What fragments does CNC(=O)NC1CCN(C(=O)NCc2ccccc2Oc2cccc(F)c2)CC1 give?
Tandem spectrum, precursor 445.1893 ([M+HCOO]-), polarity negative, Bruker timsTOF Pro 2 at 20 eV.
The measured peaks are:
intense (over 30%): 156.114,399.184
moderate (5 to 30%): 293.144,445.187
faint (up to 5%): 203.120,219.090
Ion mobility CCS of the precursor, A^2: 205.9
